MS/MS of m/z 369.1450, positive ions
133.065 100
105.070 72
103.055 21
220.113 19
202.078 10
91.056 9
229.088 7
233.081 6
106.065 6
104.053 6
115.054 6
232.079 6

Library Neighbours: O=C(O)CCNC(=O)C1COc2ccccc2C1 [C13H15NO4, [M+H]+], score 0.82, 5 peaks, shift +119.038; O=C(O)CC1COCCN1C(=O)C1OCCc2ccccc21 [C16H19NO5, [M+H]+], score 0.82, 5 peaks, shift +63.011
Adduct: [M+H]+
Neutral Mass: 368.1372
Formula: C20H20N2O5
Fragments: 133.065 C9H9O+, 105.070 C8H9+, 103.055 C8H7+
Smiles: C(=O)(O)CNC(=O)Cc1ccc(NC(=O)C2OCCc3ccccc32)cc1
Name: 2-{2-[4-(3,4-dihydro-1H-2-benzopyran-1-amido)phenyl]acetamido}acetic acid
Instrument: Bruker timsTOF Pro 2
Collision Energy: 60 eV
Ccs: 188.9
